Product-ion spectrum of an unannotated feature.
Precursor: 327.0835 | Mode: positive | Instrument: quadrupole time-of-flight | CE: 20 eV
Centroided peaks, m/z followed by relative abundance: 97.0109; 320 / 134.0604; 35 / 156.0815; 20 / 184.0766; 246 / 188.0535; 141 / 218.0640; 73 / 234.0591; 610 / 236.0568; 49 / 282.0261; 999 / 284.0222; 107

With [M+H]+ as the ion type, we get M = 327.0835 - 1.0073 = 326.0762.
Formula: C14H18N2O3S2, +1.0 ppm, RDBE 7 (one of 84 candidates at 10 ppm).
Explained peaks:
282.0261 C12H12NO3S2+, loss of dimethylamine or ethylamine (C2H7N)
218.0640 C12H12NOS+, loss of C2H7NO2S
188.0535 C11H10NS+, loss of C3H9NO3S
134.0604 C8H8NO+, loss of C6H11NO2S2
97.0109 C5H5S+, loss of C9H14N2O3S
Product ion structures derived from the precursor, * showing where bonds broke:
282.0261 *S(=O)(=O)c1ccc(NCc2cccs2)cc1OC
218.0640 *c1ccc(NCc2cccs2)cc1OC
188.0535 *c1ccc(NCc2cccs2)cc1*
134.0604 *CNc1ccc(*)c(OC)c1
The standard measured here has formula C14H18N2O3S2 and structure COc1cc(NCc2cccs2)ccc1S(=O)(=O)N(C)C.
